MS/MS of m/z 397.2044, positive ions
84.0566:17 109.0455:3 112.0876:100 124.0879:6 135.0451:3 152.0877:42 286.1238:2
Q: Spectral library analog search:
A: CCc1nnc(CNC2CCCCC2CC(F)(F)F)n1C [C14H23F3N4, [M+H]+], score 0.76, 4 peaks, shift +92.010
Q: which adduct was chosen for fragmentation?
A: [M+H]+
Q: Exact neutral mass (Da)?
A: 396.1962
Q: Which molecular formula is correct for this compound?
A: C22H25FN4O2
Q: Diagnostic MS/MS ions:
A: 109.0455 = fluorobenzyl
Q: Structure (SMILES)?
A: c1(CNC(Cc2ccc(F)cc2)C2COc3ccccc3O2)nnc(C)n1CC
Q: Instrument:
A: Bruker timsTOF Pro 2
Q: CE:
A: 40 eV
Q: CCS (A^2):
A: 188.9
